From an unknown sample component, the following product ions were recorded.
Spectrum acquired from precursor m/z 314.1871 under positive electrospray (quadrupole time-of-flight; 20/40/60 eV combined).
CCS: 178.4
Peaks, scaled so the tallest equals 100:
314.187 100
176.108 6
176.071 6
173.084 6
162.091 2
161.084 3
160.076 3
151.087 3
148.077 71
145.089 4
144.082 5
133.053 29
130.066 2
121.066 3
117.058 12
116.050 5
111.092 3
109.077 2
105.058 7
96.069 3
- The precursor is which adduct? [M+H]+
- Which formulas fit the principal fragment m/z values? 148.077 C9H10NO+, 133.053 C8H7NO+, 117.058 C8H7N+
- Interpret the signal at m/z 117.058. C8H7N+
- How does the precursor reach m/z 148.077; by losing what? C9H14N2O
- Empirical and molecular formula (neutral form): C18H23N3O2
- Functional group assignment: amide, methoxy, benzene ring, imidazole
- Which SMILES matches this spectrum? COc1ccc2c(c1)CCCN2C(=O)Cn1ccnc1C(C)C
- Name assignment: 1-(6-methoxy-1,2,3,4-tetrahydroquinolin-1-yl)-2-[2-(propan-2-yl)-1H-imidazol-1-yl]ethan-1-one
